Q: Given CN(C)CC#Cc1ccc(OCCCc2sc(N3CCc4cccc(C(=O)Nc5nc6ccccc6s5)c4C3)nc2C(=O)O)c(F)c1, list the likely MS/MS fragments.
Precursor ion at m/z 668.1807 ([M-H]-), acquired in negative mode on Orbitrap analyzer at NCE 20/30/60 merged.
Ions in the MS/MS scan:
mass I
134.0066 1.00
333.0804 0.90
279.0589 0.58
192.0828 0.50
148.0327 0.30
57.9753 0.21
668.1784 0.19
149.0176 0.18
308.0854 0.14
431.0992 0.13
624.1884 0.11
139.0335 0.09
359.1601 0.08
306.0698 0.06
332.1228 0.06
124.0222 0.04
